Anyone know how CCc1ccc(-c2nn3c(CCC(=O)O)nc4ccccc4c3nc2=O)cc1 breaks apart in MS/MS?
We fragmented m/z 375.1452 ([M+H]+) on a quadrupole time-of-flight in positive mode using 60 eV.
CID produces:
mass=155.0610 | rel=100 / mass=198.0670 | rel=32 / mass=145.0404 | rel=22 / mass=105.0704 | rel=19 / mass=103.0548 | rel=15 / mass=79.0549 | rel=15 / mass=117.0452 | rel=13 / mass=102.0344 | rel=13 / mass=77.0394 | rel=12 / mass=129.0467 | rel=11 / mass=143.0610 | rel=6 / mass=132.0821 | rel=6 / mass=147.0926 | rel=5 / mass=265.1457 | rel=5 / mass=273.1145 | rel=4 / mass=128.0499 | rel=4 / mass=145.0775 | rel=3 / mass=170.0353 | rel=3 / mass=90.0343 | rel=3 / mass=134.0722 | rel=3
